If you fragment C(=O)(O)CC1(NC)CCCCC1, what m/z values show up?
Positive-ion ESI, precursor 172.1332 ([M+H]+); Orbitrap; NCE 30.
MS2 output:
peak;ProductMz;Abundance
1;67.054;29
2;79.054;166
3;81.070;999
4;95.085;569
5;99.080;33
6;105.070;85
7;112.112;153
8;123.080;262
9;141.091;65
10;172.133;197
